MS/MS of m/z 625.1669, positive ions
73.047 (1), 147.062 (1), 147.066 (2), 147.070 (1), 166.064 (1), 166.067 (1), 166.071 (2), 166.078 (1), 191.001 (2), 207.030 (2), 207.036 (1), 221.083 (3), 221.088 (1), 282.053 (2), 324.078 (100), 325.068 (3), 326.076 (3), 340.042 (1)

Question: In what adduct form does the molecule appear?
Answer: [2M+Na]+
Question: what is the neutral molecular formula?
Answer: C15H15N3O2S
Question: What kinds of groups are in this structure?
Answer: pyridine; thiazole
Question: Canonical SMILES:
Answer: O=c1oc2cccnc2n1Cc1csc(C2CCCC2)n1
Question: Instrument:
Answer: Bruker timsTOF Pro 2
Question: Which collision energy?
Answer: 60 eV
Question: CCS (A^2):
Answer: 235.6
